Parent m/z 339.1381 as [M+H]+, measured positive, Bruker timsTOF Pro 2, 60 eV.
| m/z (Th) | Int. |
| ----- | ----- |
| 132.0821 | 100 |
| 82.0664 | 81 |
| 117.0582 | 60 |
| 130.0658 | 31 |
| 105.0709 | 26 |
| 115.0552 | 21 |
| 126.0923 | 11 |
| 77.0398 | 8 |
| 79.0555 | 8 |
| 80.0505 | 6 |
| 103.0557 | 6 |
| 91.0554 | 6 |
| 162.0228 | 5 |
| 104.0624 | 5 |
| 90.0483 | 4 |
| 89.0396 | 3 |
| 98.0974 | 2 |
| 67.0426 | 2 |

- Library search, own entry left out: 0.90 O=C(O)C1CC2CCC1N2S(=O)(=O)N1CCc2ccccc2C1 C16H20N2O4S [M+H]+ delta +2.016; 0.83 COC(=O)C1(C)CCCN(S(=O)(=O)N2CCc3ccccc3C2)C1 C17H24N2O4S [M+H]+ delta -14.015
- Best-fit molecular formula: C16H22N2O4S
- Top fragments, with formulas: 132.0821 C9H10N+; 117.0582 C8H7N+; 82.0664 C5H8N+
- Note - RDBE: 7
- Proposed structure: C(=O)(O)CCC1CCN(S(=O)(=O)N2CCc3ccccc3C2)C1
